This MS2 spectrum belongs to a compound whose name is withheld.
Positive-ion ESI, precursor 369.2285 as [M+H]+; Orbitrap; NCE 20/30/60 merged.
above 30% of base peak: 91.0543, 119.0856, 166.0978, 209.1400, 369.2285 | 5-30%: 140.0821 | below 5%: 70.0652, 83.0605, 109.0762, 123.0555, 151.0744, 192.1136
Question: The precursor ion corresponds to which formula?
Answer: C21H29N4O2+
Question: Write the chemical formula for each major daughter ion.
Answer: 209.1400 C10H17N4O+, 166.0978 C8H12N3O+, 119.0856 C9H11+
Question: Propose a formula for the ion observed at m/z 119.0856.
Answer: C9H11+
Question: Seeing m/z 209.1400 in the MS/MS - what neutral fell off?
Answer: C11H12O
Question: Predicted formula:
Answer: C21H28N4O2
Question: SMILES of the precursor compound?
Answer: O(C)c1cc(C)nc(N2CCN(C(=O)CC(C)(C)c3ccccc3)CC2)n1
